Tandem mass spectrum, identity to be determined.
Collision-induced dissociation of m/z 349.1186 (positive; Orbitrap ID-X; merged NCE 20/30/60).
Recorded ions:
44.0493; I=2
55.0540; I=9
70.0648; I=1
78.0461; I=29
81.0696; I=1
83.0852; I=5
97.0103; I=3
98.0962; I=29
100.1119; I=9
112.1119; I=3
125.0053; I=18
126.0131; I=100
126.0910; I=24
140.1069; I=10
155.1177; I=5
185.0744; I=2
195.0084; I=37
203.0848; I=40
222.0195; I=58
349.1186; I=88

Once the [M+H]+ adduct is accounted for, M = 349.1186 - 1.0073 = 348.1113 Da.
46 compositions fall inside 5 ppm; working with C15H19F3N2O2S (-1.8 ppm; RDBE 6).
Can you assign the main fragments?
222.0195 C8H7F3NOS+, loss of C7H13NO
203.0848 C8H15N2O2S+, loss of C7H5F3
140.1069 C8H14NO+, loss of C7H6F3NOS
126.0910 C7H12NO+, loss of C8H8F3NOS
125.0053 C6H5OS+, loss of C9H15F3N2O
100.1119 C6H14N+, loss of C9H6F3NO2S
98.0962 C6H12N+, loss of C9H8F3NO2S
78.0461 C6H6+, loss of C9H14F3N2O2S
55.0540 C4H7+, loss of C11H13F3N2O2S
Pretty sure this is O=C(CN=S(=O)(c1ccccc1)C(F)(F)F)N1CCCCCC1 - formula checks out as C15H19F3N2O2S.
